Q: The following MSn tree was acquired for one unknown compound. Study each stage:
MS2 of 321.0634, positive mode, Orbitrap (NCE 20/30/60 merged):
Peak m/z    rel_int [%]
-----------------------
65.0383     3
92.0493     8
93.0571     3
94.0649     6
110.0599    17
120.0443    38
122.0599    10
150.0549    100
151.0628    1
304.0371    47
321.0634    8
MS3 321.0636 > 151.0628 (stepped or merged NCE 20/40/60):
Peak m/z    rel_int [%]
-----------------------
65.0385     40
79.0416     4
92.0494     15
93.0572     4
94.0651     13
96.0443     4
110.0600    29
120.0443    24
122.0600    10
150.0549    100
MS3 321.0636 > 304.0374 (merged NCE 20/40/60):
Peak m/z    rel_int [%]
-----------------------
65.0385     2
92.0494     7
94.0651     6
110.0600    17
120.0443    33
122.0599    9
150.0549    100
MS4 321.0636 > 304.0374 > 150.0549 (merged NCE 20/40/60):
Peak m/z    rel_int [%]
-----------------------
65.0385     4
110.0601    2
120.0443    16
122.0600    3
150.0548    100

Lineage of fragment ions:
C15H14ClN2O4+ -(H3N)-> C15H11ClNO4+ -(C7H3ClO2)-> C8H8NO2+
ADDUCT	[M+H]+
FORMULA	C15H13ClN2O4
SMILES	COC(=O)c1cccnc1COc1ccc(Cl)cc1C(N)=O
